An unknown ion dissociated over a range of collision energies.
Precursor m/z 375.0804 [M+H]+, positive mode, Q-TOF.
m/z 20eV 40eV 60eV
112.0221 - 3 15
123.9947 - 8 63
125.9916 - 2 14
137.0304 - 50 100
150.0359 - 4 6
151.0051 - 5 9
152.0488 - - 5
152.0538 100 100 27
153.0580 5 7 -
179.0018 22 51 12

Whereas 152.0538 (C8H10NS+) is the most intense fragment under gentle conditions, 137.0304 (C7H7NS+) prevails under harsh ones.
formula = C16H15ClN6OS
name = 2-chloro-N-[1-(4-methyl-1,3-thiazol-2-yl)cyclobutyl]-4-(1H-1,2,3,4-tetrazol-1-yl)benzamide
smiles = Cc1csc(C2(NC(=O)c3ccc(-n4cnnn4)cc3Cl)CCC2)n1
